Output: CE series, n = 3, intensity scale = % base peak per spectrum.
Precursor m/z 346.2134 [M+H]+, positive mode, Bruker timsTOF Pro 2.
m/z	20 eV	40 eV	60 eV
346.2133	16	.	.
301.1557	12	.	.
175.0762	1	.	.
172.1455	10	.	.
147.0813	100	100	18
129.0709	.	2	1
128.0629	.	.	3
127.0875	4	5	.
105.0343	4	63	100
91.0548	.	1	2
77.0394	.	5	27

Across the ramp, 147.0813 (C10H11O+) is the base peak at the low end and 105.0343 (C7H5O+) at the high end.
{"fragments": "301.1557 C17H21N2O3+, 147.0813 C10H11O+, 105.0343 C7H5O+, 77.0394 C6H5+", "formula": "C19H27N3O3", "smiles": "C1CN(C(=O)C2(c3ccccc3)CCCO2)CCC1NC(=O)N(C)C"}
